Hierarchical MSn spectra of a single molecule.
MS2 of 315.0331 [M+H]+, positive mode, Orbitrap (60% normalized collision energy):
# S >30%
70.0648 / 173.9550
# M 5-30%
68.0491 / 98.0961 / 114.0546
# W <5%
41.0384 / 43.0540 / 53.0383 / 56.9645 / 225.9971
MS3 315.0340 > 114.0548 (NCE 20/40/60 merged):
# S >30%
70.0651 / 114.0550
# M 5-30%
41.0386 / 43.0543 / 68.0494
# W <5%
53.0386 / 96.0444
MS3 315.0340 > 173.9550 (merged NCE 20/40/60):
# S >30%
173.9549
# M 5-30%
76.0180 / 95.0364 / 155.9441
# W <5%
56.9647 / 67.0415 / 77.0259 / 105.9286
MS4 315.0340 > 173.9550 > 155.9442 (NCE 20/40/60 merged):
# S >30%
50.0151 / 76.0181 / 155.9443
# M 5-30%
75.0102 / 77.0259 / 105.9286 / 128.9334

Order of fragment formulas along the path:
C12H16BrN2O3+ -(C7H8BrNO)-> C5H8NO2+
C12H16BrN2O3+ -(C7H11NO2)-> C5H5BrNO+ -(H2O)-> C5H3BrN+
So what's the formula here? C12H15BrN2O3
In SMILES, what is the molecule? CCOC(=O)N1CCC(Oc2ccc(Br)cn2)C1
